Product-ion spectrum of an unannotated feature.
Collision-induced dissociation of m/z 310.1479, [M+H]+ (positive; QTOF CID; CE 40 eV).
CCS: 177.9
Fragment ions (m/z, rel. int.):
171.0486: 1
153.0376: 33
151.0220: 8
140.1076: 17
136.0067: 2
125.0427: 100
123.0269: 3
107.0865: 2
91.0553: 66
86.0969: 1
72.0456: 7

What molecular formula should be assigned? C16H23NO3S
SMILES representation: Cc1ccc(S(=O)(=O)CCC(=O)NC2CCCC2)c(C)c1
